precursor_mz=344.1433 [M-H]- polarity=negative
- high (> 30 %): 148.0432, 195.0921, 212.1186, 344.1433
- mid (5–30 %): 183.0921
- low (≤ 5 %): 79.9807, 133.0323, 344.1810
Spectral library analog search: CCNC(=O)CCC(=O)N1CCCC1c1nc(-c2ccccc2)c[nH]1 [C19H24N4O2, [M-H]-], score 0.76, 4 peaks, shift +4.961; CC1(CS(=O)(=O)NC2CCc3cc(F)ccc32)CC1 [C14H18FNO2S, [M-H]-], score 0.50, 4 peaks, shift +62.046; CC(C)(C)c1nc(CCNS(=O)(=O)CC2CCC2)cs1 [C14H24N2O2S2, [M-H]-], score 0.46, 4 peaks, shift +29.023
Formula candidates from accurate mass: C17H25ClFNO3 (-0.4 ppm), C18H23N3O2S (-1.5 ppm), C9H25FN7O2PS (-1.8 ppm), C11H26ClFN5O2P (+2.6 ppm), C12H29Cl2N5S (-4.3 ppm); 30 CHNOPSFCl formulas within 5 ppm
Q: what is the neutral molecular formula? C18H23N3O2S
Peak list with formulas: 212.1186 C13H14N3-, 195.0921 C13H11N2-, 148.0432 C5H10NO2S-
Please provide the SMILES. O=S(=O)(CCC1CC1)N1CCCC1c1ncc(-c2ccccc2)[nH]1
MS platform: Orbitrap ID-X
CE: 20% (normalized)
